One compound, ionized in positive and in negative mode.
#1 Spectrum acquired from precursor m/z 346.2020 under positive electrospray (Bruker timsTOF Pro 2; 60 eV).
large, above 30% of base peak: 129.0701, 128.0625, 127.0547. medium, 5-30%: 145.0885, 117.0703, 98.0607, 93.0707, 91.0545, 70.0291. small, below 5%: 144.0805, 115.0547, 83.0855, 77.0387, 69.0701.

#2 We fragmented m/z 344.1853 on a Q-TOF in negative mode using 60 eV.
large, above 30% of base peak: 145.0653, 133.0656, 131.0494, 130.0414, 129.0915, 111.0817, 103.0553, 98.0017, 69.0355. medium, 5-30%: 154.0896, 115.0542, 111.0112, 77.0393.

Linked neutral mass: 345.1947 from 346.2020 as [M+H]+, 345.1926 from 344.1853 as [M-H]-
Q: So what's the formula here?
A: C20H27NO4
Q: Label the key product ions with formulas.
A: from the [M+H]+ precursor, 129.0701 C10H9+, 128.0625 C10H8+, 127.0547 C10H7+, 117.0703 C9H9+, 98.0607 C5H8NO+
Q: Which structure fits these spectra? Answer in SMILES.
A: CC(C)CC(CC(=O)O)C(=O)N1CCOC2(CCc3ccccc32)C1
